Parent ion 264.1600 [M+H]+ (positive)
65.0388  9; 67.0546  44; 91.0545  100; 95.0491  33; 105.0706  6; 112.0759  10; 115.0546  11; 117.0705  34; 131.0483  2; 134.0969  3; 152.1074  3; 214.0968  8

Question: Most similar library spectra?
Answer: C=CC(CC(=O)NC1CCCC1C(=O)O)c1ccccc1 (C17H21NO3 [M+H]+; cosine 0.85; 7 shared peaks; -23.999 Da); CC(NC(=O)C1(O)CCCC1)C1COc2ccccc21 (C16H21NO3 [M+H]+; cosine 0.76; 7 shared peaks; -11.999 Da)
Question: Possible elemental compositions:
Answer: C15H21NO3 (+2.2 ppm), C10H22ClN5O (+5.5 ppm), C8H18FN7O2 (+8.1 ppm); 8 CHNOPSFCl formulas within 10 ppm
Question: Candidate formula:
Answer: C15H21NO3
Question: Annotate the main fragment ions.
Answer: 117.0705 C9H9+; 91.0545 C7H7+; 67.0546 C5H7+
Question: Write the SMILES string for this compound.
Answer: CC1(O)CC(C(=O)NC(CO)Cc2ccccc2)C1
Question: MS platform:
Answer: Bruker timsTOF Pro 2
Question: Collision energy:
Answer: 40 eV
Question: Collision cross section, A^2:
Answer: 161.1
